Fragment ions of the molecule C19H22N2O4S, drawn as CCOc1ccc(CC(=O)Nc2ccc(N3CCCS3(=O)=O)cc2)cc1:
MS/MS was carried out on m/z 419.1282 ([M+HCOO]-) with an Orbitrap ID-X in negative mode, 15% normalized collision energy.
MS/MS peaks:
{"mz": [373.1224,63.9618,44.9976,94.9802,309.1604,64.9697], "intensity": [100,42,36,4,4,3]}
